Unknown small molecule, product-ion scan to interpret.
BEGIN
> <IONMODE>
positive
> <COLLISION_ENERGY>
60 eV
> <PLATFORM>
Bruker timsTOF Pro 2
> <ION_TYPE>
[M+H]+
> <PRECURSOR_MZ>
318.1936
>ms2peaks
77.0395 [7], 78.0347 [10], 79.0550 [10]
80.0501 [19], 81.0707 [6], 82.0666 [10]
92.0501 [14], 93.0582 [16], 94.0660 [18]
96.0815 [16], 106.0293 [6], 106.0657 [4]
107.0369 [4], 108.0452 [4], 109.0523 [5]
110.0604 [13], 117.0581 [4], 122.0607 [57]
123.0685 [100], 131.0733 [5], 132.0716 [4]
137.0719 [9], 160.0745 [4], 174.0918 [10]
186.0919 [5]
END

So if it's [M+H]+, the molecule itself is 318.1936 - 1.0073 = 317.1863 Da.
Note: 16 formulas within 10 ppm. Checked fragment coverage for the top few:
C13H24FN5O3 0.0 ppm, 89%
C14H28N3O3P -1.6 ppm, 89%
C16H23N5O2 +3.6 ppm, 96%
C11H24ClN9 +6.3 ppm, 88%
C13H27N5O2S -7.0 ppm, 88%
Top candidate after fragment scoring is C16H23N5O2 at +3.6 ppm with RDBE 8.
Product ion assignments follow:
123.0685 C5H7N4+, loss of C11H17NO2
122.0607 C7H8NO+, loss of C9H16N4O
96.0815 C6H10N+, loss of C10H14N4O2
94.0660 C6H8N+, loss of C10H16N4O2
93.0582 C6H7N+, loss of C10H17N4O2
92.0501 C6H6N+, loss of C10H18N4O2
80.0501 C5H6N+, loss of C11H18N4O2
Solution: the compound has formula C16H23N5O2 and SMILES c1c(CO)nnn1C1CCCCC1NCc1cc(OC)ccn1.
Chiral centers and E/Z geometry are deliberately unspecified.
